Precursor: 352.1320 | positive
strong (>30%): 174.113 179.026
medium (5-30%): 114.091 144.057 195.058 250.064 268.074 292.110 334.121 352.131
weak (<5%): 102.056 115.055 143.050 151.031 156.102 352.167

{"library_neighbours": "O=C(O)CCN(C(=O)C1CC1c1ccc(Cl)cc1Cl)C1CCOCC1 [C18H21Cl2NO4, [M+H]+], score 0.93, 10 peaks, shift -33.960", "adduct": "[M+H]+", "candidate_formulas": "C13H19F2N3O6 (+1.5 ppm), C10H20F3N3O7 (-1.7 ppm), C18H22ClNO4 (+2.8 ppm), C19H20F3NS (-6.1 ppm); 74 CHNOPSFCl formulas within 10 ppm", "formula": "C18H22ClNO4", "neutral_losses": "H2O (water) to 334.121, C2H4O2 (acetic acid) to 292.110", "rdbe": "8", "groups": "carboxylic acid; amide; benzene ring; aryl chloride", "smiles": "O=C(O)CCN(C(=O)C1CC1c1cccc(Cl)c1)C1CCOCC1", "name": "3-{1-[2-(3-chlorophenyl)cyclopropyl]-N-(oxan-4-yl)formamido}propanoic acid", "instrument": "Bruker timsTOF Pro 2", "collision_energy": "20 eV", "ccs": "183.5"}
